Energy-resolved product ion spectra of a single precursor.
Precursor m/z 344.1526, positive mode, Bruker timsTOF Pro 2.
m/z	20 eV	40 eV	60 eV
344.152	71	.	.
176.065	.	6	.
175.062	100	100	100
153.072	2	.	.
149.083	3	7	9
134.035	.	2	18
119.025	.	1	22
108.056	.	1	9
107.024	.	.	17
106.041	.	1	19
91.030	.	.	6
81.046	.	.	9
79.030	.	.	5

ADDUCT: [M+H]+
FORMULA: C17H18FN5O2
SMILES: COc1ccc(C(C)NC(=O)Nc2ccc3nc(C)nn3c2)cc1F
NAME: 1-[1-(3-fluoro-4-methoxyphenyl)ethyl]-3-{2-methyl-[1,2,4]triazolo[1,5-a]pyridin-6-yl}urea
